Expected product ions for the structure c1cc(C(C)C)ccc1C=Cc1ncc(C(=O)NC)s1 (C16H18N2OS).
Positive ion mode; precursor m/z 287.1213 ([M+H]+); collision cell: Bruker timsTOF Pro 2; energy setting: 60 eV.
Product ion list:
m/e RelativeIntensity annotation
99.0142 0.07
103.0548 0.08 C8H7+
115.0548 0.18
128.0595 0.20
129.0685 0.25 C10H9+
154.0654 0.10
173.0308 0.24
186.0379 0.41 C11H8NS+
188.0531 0.10 C11H10NS+
199.0459 0.44
212.0539 0.11 C13H10NS+
214.0693 1.00 C13H12NS+
Ion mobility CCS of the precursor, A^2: 176.4
